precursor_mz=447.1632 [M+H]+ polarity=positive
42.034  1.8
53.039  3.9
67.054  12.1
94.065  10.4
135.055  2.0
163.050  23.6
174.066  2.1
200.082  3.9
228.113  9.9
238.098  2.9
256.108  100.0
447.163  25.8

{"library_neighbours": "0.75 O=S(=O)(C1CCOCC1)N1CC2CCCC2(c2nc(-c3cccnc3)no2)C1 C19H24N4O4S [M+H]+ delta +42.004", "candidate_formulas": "C11H28FN10O2PS2 (-0.1 ppm), C22H21F3N4O3 (-1.5 ppm), C19H22F4N4O4 (-4.0 ppm); 123 CHNOPSFCl formulas within 5 ppm", "formula": "C22H21F3N4O3", "rdbe": "13", "groups": "amide; methoxy; benzene ring; piperidine; furan; trifluoromethyl", "smiles": "COc1ccc(C(F)(F)F)cc1NC(=O)C1CCCN(c2ccc(-c3ccco3)nn2)C1", "instrument": "Orbitrap ID-X, MSn scans merged into one pseudo-MS2", "collision_energy": "NCE 20/30/40/60 merged"}
